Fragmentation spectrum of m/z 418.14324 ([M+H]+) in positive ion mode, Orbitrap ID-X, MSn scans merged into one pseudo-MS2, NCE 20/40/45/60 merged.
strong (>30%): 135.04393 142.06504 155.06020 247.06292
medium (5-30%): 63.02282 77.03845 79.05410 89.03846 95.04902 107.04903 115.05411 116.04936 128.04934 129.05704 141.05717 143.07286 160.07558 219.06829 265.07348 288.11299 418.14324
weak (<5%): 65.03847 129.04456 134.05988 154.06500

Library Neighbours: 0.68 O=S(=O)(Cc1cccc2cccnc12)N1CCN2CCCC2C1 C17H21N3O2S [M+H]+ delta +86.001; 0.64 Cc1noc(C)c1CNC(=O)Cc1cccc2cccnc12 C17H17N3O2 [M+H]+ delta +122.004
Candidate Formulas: C11H25FN7O5PS (0.0 ppm), C17H25Cl2F4N3 (-0.5 ppm), C23H20ClN5O (+0.8 ppm), C15H26F2NO8P (-1.1 ppm), C12H22ClF2N7O5 (+4.9 ppm); 81 CHNOPSFCl formulas within 5 ppm
Formula: C23H20ClN5O
Fragments: 247.06292 C13H12ClN2O+, 155.06020 C10H7N2+, 128.04934 C9H6N+, 89.03846 C7H5+, 77.03845 C6H5+
Rdbe: 16
Smiles: c1cc(C=NNC(=O)c2cccc(Cn3nc(C)c(Cl)c3C)c2)c2ncccc2c1
